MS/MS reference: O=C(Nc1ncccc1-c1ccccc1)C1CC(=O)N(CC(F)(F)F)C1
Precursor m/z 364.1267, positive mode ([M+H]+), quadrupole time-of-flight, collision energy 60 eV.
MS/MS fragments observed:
s over 30%: [171.0923 154.0657 [C11H8N+] 127.0547]
m 5 to 30%: [207.0922 [C14H11N2+] 183.0921 [C12H11N2+] 166.0655 146.0416 [C6H6F2NO+] 128.0532 126.0167 [C3H3F3NO+] 112.0373 [C3H5F3N+] 110.0216 [C3H3F3N+] 106.0101 [C3H2F2NO+] 92.0308 [C3H4F2N+]]
w up to 5%: [237.1023 [C15H13N2O+] 225.1021 [C14H13N2O+] 218.0845 211.0873 181.0761 [C12H9N2+] 153.0581 138.0529 [C5H7F3N+]]
Collision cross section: 172.4
